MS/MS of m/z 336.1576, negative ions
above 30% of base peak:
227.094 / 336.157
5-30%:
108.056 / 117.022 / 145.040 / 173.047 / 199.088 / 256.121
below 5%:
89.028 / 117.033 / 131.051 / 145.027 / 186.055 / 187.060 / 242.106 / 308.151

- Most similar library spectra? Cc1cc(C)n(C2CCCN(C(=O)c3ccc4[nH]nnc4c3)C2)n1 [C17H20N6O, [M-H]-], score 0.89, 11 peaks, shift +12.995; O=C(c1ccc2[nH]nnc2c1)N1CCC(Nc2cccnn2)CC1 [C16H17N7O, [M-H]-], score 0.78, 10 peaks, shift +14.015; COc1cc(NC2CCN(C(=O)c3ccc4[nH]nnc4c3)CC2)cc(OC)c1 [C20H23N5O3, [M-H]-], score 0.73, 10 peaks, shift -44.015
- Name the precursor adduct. [M-H]-
- Neutral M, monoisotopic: 337.1651
- Formula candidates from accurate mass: C9H20F5N7O (-0.2 ppm), C17H19N7O (-0.7 ppm), C14H28NO6P (-1.6 ppm), C16H23N3O5 (+3.3 ppm), C11H24ClN7O3 (+5.8 ppm); 35 CHNOPSFCl formulas within 10 ppm
- Empirical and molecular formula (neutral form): C17H19N7O
- Fragment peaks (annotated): 256.121 C13H14N5O-, 227.094 C12H11N4O-, 173.047 C8H5N4O-, 108.056 C5H6N3-
- Substructure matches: amide; benzene ring; piperidine
- Elucidated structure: [nH]1nnc2cc(C(=O)N3CCC(N(C)c4cccnn4)CC3)ccc12
- Instrument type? Bruker timsTOF Pro 2
- Collision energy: 40 eV
- Collision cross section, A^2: 192.9
